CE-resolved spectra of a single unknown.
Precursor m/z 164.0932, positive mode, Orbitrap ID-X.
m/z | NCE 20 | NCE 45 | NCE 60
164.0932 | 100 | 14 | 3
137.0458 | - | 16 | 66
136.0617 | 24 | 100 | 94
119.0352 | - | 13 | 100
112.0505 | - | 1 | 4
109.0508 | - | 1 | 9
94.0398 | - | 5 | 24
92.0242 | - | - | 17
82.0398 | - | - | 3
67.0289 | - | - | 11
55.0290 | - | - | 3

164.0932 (C7H10N5+) is most intense at low collision energy but is overtaken by 119.0352 (C5H3N4+) at high collision energy.
ADDUCT: [M+H]+
FORMULA: C7H9N5
CLASS: Imidazopyrimidines / Purines and purine derivatives
SMILES: CCn1cnc2c(N)ncnc21
NAME: 9-Ethyladenine
